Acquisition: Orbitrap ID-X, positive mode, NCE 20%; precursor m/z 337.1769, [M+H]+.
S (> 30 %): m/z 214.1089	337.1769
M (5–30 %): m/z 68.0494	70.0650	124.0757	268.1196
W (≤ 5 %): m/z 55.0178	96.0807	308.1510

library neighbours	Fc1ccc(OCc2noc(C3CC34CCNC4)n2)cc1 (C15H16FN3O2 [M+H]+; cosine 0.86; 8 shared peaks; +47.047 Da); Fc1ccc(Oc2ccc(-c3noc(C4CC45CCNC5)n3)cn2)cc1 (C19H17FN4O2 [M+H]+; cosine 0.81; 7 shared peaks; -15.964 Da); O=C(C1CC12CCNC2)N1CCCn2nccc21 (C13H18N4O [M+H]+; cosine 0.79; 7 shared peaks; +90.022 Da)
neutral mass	336.1699
candidate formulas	C18H20N6O (-0.7 ppm), C15H29O6P (-1.6 ppm), C15H21FN6O2 (-4.1 ppm); 20 CHNOPSFCl formulas within 5 ppm
formula	C18H20N6O
fragments	214.1089 C11H12N5+, 70.0650 C4H8N+, 68.0494 C4H6N+
smiles	Cc1cc(C)n(-c2ccc(-c3noc(C4CC45CCNC5)n3)cn2)n1
